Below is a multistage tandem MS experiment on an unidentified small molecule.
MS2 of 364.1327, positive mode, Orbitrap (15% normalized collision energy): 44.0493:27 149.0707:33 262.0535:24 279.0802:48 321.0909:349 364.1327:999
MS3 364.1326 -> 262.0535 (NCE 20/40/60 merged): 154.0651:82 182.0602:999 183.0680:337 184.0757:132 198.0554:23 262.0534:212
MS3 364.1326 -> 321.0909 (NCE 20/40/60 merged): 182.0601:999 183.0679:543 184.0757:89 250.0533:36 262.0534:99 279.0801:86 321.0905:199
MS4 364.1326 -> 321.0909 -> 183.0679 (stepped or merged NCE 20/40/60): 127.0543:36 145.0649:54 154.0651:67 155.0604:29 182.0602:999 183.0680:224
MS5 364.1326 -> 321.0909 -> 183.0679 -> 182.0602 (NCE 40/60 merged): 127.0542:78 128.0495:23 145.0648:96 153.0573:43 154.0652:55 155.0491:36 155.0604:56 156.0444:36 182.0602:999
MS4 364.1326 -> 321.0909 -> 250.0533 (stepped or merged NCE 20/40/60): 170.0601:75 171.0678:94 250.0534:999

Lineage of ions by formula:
C17H22N3O4S+ -(C4H10N2O)-> C13H12NO3S+
C17H22N3O4S+ -(C2H5N)-> C15H17N2O4S+ -(C3H5NO)-> C12H12NO3S+
Question: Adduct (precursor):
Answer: [M+H]+
Question: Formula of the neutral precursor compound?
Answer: C17H21N3O4S
Question: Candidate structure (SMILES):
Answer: N(Cc1cccnc1Oc1cccc(S(C)(=O)=O)c1)C(=O)CC(C)N
